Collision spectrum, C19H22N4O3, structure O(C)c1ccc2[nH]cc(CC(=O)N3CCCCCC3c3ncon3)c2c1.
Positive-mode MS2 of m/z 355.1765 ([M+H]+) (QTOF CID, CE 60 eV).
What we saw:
strong (>30%): 160.076 [C10H10NO+] 145.053 117.058 [C8H7N+] 98.097 [C6H12N+]
weak (<5%): 90.047 89.039
CCS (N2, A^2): 183.8
